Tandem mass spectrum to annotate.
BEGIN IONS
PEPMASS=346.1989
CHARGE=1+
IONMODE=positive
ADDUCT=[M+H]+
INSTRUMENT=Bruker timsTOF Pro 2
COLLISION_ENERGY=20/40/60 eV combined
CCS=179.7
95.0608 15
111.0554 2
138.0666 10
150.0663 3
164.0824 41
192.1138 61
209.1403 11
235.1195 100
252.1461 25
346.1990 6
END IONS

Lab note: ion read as [M+H]+, so M = 346.1989 - 1.0073 = 345.1916 Da.
Searched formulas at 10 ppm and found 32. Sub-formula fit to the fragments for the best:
C16H23N7O2 +0.9 ppm, 100%
C13H24FN7O3 -2.4 ppm, 100%
C14H22F3N7 +8.0 ppm, 100%
C16H23N7O2 and C14H22F3N7 explain the fragments about equally well. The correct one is C16H23N7O2 (+0.9 ppm, RDBE 9).
How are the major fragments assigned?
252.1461 C11H18N5O2+, loss of C5H6N2
235.1195 C11H15N4O2+, loss of C5H9N3
209.1403 C10H17N4O+, loss of C6H7N3O
192.1138 C10H14N3O+, loss of C6H10N4O
164.0824 C8H10N3O+, loss of C8H14N4O
138.0666 C6H8N3O+, loss of C10H16N4O
95.0608 C5H7N2+, loss of C11H17N5O2
Portions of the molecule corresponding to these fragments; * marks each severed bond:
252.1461 *NC(=O)NC1CCCN(c2nccn(C)c2=O)C1
235.1195 *C(=O)NC1CCCN(c2nccn(C)c2=O)C1
209.1403 *NC1CCCN(c2nccn(C)c2=O)C1
192.1138 *C1CCCN(c2nccn(C)c2=O)C1
The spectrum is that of 3-[(3-methyl-1H-pyrazol-4-yl)methyl]-1-[1-(4-methyl-3-oxo-3,4-dihydropyrazin-2-yl)piperidin-3-yl]urea, C16H23N7O2, SMILES Cc1n[nH]cc1CNC(=O)NC1CCCN(c2nccn(C)c2=O)C1.
